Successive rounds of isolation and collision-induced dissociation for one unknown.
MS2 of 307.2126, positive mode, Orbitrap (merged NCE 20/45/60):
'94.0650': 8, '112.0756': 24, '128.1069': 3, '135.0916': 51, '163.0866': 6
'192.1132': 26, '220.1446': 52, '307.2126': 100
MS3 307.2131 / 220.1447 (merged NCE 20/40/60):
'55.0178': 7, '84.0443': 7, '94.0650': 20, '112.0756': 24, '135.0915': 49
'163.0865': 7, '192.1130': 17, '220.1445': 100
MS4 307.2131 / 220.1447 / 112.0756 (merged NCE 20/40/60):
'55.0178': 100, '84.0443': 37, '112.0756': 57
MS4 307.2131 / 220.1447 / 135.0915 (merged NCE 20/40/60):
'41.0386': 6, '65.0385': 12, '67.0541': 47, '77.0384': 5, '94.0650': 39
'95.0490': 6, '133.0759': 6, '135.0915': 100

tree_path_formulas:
C16H27N4O2+, minus C4H9NO gives C12H18N3O+, minus C6H8N2 gives C6H10NO+
C16H27N4O2+, minus C4H9NO gives C12H18N3O+, minus C4H7NO gives C8H11N2+
1. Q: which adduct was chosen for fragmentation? [M+H]+
2. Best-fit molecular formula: C16H26N4O2
3. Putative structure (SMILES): Cc1nc2c([nH]1)CC(C(=O)NCCCN1CCOCC1)CC2
